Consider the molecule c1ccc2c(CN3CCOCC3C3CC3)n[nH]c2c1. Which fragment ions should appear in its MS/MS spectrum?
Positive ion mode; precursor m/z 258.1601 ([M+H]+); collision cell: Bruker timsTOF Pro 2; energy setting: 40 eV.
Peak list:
131.061	1000 = C8H7N2+
104.050	111
77.039	61 = C6H5+
CCS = 159.7
